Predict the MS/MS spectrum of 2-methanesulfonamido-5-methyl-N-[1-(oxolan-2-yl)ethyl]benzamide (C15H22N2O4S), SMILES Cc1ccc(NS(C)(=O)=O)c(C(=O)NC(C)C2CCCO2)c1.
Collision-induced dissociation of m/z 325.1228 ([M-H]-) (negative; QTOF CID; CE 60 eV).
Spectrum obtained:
{"x": [76.969, 104.050, 105.057, 106.065, 131.061, 149.072, 173.072], "height": [3, 14, 7, 100, 72, 2, 9], "label": ["CHO2S-", "C7H6N-", "", "C7H8N-", "C8H7N2-", "C8H9N2O-", "C10H9N2O-"]}
Ion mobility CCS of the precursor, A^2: 188.0
